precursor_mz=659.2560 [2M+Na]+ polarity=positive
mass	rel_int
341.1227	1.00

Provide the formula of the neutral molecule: C15H18N4O4. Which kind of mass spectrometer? Bruker timsTOF Pro 2. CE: 40 eV. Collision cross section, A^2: 248.4.
